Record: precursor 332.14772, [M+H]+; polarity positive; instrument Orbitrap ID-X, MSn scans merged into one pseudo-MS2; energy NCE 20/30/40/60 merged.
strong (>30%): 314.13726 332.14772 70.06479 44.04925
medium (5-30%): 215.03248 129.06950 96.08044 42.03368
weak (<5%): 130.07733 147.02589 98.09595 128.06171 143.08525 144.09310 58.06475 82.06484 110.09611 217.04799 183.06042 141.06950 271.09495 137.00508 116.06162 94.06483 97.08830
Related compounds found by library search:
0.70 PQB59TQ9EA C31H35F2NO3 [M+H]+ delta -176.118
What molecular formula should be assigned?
C19H22FNOS
Precursor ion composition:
C19H23FNOS+
MS2 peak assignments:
314.13726 C19H21FNS+, 70.06479 C4H8N+, 44.04925 C2H6N+
Neutral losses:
H2O (water) to 314.13726
Assigned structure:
CN1CCC(C(O)c2ccccc2Sc2ccccc2F)CC1
What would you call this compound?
{2-[(2-fluorophenyl)sulfanyl]phenyl}(1-methyl-4-piperidinyl)methanol
